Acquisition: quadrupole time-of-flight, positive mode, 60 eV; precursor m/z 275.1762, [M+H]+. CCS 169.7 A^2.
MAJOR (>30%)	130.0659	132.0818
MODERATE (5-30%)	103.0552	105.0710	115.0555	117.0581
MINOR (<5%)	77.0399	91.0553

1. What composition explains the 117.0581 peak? C8H7N+
2. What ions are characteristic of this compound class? 91.0553 = benzyl/tropylium; 77.0399 = phenyl
3. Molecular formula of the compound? C16H22N2O2
4. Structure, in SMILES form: O=C(NCC1CCOCC1)C1Cc2ccccc2CN1
